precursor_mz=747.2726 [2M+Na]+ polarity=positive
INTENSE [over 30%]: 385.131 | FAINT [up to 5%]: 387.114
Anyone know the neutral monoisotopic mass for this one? 362.1413. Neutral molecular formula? C17H22N4O3S. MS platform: Bruker timsTOF Pro 2. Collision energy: 20 eV. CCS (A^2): 258.3.
